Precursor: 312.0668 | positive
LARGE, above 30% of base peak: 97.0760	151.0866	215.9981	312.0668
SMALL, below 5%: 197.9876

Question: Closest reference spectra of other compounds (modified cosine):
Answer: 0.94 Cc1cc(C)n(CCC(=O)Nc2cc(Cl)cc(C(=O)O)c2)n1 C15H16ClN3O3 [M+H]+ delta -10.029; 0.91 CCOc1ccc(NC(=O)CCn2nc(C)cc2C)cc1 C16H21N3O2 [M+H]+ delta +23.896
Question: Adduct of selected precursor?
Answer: [M+H]+
Question: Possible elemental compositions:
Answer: C14H15Cl2N3O (+1.0 ppm), C11H14N5O2PS (-3.4 ppm), C18H11F2NS (+4.8 ppm); 33 CHNOPSFCl formulas within 5 ppm
Question: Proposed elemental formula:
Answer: C14H15Cl2N3O
Question: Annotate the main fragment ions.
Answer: 215.9981 C9H8Cl2NO+, 151.0866 C8H11N2O+, 97.0760 C5H9N2+
Question: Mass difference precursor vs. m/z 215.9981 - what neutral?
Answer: C5H8N2
Question: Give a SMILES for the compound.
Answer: C(=O)(CCn1nc(C)cc1C)Nc1cc(Cl)cc(Cl)c1
Question: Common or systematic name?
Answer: N-(3,5-dichlorophenyl)-3-(3,5-dimethyl-1H-pyrazol-1-yl)propanamide
Question: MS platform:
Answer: Orbitrap ID-X
Question: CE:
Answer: NCE 20%
